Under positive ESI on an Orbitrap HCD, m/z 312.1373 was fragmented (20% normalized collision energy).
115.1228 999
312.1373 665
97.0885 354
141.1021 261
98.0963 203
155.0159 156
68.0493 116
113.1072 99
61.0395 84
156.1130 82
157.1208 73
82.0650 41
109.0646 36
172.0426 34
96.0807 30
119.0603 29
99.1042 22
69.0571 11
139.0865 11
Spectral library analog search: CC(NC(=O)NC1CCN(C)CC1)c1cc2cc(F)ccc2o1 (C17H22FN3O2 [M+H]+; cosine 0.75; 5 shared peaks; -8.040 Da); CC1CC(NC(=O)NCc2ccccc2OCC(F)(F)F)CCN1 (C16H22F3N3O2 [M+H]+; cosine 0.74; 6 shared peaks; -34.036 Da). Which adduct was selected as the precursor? [M+H]+. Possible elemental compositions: C14H21N3O3S (-1.1 ppm), C9H22ClN7OS (+1.7 ppm), C14H24ClF2NS (+4.6 ppm), C11H22FN3O4S (-4.8 ppm); 17 CHNOPSFCl formulas within 5 ppm. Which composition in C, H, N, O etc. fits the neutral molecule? C14H21N3O3S. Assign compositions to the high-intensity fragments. 141.1021 C7H13N2O+, 115.1228 C6H15N2+, 97.0885 C6H11N+. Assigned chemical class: Benzenoids > Benzene and substituted derivatives > Benzenesulfonamides. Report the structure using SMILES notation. Cc1ccc(S(=O)(=O)NC(=O)NN2CCCCCC2)cc1. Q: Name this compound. tolazamide.
